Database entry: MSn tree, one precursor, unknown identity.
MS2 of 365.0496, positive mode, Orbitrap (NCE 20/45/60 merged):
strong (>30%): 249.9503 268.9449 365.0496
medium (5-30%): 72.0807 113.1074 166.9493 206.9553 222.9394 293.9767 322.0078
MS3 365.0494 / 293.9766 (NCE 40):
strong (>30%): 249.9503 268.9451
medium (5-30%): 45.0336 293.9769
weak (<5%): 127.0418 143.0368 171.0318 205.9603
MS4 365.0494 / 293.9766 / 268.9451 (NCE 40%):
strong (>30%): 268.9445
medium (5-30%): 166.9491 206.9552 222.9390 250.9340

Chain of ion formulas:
C16H18BrN2O3+, minus C4H9N gives C12H9BrNO3+
- PRECURSOR_TYPE: [M+H]+
- Determine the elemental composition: C16H17BrN2O3
- Structure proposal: CCN1CCN(C(=O)c2cc3cc(Br)ccc3oc2=O)CC1
